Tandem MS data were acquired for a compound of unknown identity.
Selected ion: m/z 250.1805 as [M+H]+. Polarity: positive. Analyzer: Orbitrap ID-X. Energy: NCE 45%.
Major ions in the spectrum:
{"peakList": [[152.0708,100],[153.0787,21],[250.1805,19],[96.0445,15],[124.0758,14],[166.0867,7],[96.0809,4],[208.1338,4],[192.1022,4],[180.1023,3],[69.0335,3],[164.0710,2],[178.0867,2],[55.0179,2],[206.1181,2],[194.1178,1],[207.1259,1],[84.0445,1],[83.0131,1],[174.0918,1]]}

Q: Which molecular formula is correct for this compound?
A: C15H23NO2
Q: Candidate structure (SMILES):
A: CCCCc1c(CC=C(C)C)[nH]c(O)c(C)c1=O
Q: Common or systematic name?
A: 5-Butyl-4-hydroxy-3-methyl-6-(3-methylbut-2-enyl)-1H-pyridin-2-one
